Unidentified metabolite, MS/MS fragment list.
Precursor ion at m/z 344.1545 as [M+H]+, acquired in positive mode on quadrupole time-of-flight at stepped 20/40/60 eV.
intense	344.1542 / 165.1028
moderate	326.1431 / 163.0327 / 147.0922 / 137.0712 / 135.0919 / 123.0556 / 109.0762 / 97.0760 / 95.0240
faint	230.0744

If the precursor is [M+H]+, then M = 344.1545 - 1.0073 = 343.1472 Da.
Within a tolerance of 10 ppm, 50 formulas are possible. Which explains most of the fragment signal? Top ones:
C17H21N5OS +1.6 ppm, 100%
C16H23ClFN3O2 +2.7 ppm, 100%
C14H19F2N5O3 +4.7 ppm, 97%
Tie-break: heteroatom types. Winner C17H21N5OS (+1.6 ppm, RDBE 10); runner-up C16H23ClFN3O2 needs more element kinds.
Peak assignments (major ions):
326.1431 C17H20N5S+, loss of water (H2O)
165.1028 C9H13N2O+, loss of C8H9N3S
163.0327 C8H7N2S+, loss of C9H15N3O
137.0712 C7H9N2O+, loss of C10H13N3S
135.0919 C8H11N2+, loss of C9H11N3OS
123.0556 C6H7N2O+, loss of C11H15N3S
109.0762 C6H9N2+, loss of C11H13N3OS
97.0760 C5H9N2+, loss of C12H13N3OS
95.0240 C4H3N2O+, loss of C13H19N3S
Correct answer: n1ccn(CC)c1C1OCCC1Nc1nc(CC)nc2sccc12 with formula C17H21N5OS
